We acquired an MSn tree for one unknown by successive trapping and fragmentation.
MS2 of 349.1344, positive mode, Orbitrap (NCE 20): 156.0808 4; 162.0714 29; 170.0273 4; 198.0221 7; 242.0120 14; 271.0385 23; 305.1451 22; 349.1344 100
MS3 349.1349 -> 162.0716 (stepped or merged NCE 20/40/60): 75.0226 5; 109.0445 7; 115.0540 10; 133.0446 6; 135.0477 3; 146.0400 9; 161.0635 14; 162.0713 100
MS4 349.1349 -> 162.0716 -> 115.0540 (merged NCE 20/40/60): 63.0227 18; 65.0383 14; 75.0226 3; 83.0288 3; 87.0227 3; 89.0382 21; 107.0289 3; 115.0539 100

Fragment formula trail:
C21H18FN2O2+ -(C11H9NO2)-> C10H9FN+ -(CH2FN)-> C9H7+
Question: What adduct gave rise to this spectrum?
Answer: [M+H]+
Question: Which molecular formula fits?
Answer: C21H17FN2O2
Question: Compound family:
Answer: Indolyl carboxylic acids and derivatives
Question: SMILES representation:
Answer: Cc1c(Cc2ccc3ccccc3n2)c2cc(F)ccc2n1CC(=O)O
